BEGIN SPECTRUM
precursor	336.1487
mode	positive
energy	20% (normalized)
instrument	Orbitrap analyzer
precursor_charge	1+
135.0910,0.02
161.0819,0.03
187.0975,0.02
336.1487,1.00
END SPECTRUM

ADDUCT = [M+H]+
CANDIDATE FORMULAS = C15H21N5O2S (-0.5 ppm), C13H15F2N9 (-1.3 ppm), C15H18F5N3 (-2.0 ppm), C10H22ClN9S (+2.0 ppm), C8H24ClFN7O2P (+3.8 ppm); 23 CHNOPSFCl formulas within 5 ppm
FORMULA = C15H21N5O2S
GROUPS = sulfonamide, pyrimidine
SMILES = c1c(C)[nH]c2c(N3CC(CN(C)S(=O)(=O)C4CC4)C3)ncnc12
